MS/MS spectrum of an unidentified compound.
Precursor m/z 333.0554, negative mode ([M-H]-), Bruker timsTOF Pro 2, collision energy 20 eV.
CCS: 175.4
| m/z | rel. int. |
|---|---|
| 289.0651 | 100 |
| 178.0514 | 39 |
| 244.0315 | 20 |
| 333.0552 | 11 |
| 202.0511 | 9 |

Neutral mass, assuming [M-H]-: 333.0554 + 1.0073 = 334.0627 Da.
Mass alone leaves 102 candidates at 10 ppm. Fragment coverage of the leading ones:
C13H8F2N6O3 +0.2 ppm, 100%
C15H14N2O5S +1.0 ppm, 100%
C17H11N4O2P +2.1 ppm, 100%
While C15H14N2O5S and C13H8F2N6O3 explain an equal share of the peaks, the assignment goes to C15H14N2O5S (+1.0 ppm, RDBE 10).
Annotated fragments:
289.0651 C14H13N2O3S-, loss of carbon dioxide (CO2)
178.0514 C9H8NO3-, loss of C6H5NO2S
The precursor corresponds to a C15H14N2O5S species with structure O=C(O)c1csc(CCNC(=O)c2cccc3c2OCCO3)n1.
